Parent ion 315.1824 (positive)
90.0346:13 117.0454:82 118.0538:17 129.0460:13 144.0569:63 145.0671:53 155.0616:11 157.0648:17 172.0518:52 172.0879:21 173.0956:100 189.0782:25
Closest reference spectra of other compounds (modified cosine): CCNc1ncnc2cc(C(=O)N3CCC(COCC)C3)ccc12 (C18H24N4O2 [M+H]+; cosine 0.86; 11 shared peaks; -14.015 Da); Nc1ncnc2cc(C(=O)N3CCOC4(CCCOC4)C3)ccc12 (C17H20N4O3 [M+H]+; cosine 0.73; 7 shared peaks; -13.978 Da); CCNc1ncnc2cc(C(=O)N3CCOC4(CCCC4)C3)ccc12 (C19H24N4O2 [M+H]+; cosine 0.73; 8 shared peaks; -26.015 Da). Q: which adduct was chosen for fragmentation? [M+H]+. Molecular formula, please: C17H22N4O2. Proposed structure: CCNc1ncnc2cc(C(=O)NCC3CCCC3O)ccc12. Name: 4-(ethylamino)-N-{[(1R,2S)-2-hydroxycyclopentyl]methyl}quinazoline-7-carboxamide. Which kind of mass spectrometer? Bruker timsTOF Pro 2. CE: 60 eV.
